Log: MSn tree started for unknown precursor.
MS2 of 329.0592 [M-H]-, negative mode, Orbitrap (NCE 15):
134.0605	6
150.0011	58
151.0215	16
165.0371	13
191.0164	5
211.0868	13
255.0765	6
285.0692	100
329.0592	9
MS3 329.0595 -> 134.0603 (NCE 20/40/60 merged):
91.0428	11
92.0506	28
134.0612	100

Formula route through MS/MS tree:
C16H13N2O4S- -(C8H5NO3S)-> C8H8NO-
{"formula": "C16H14N2O4S", "smiles": "c1cc(NC(=O)CSc2ncccc2C(=O)O)ccc1C(C)=O"}
